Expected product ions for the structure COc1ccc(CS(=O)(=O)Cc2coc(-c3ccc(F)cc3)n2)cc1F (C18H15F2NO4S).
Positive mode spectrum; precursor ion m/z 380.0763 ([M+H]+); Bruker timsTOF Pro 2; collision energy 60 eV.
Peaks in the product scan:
77.0388 24
91.0544 4
96.0368 9
105.0337 17
109.0450 7
124.0322 5
139.0557 100
CCS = 176.4
